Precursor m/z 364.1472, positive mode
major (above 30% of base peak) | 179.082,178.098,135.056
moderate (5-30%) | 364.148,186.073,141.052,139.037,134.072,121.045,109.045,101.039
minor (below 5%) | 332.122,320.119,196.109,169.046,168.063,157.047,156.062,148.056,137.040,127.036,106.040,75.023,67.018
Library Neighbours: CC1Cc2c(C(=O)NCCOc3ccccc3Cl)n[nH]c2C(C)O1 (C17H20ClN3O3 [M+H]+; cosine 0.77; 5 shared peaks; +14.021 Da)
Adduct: [M+H]+
Formula: C18H19F2N3O3
Fragments: 186.073 C9H10F2NO+, 141.052 C8H7F2+, 139.037 C8H5F2+, 135.056 C7H7N2O+, 121.045 C8H6F+
Smiles: CC1Cc2c(C(=O)NC3(c4c(F)cccc4F)COC3)n[nH]c2C(C)O1
Name: rac-(5R,7S)-N-[3-(2,6-difluorophenyl)oxetan-3-yl]-5,7-dimethyl-1H,4H,5H,7H-pyrano[3,4-c]pyrazole-3-carboxamide
Instrument: Bruker timsTOF Pro 2
Collision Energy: 40 eV
Ccs: 183.6
